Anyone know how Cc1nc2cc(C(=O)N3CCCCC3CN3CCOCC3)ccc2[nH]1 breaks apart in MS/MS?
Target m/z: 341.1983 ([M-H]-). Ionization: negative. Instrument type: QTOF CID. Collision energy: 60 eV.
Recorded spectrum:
abundant: m/z 240.1148 130.0540
less abundant: m/z 198.0672 115.0307 144.0690 186.0666 212.0841
low abundance: m/z 131.0624 254.1299 197.0594
CCS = 186.6
